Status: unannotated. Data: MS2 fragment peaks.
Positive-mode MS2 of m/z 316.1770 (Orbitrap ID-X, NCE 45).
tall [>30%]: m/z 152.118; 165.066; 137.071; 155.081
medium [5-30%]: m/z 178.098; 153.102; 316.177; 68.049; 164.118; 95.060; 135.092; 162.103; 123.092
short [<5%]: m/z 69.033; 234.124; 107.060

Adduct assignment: [M+H]+
Which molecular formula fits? C16H21N5O2
Predicted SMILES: Cc1cnn(CC2CN(C(=O)Cn3cnc(C)c(C)c3=O)C2)c1
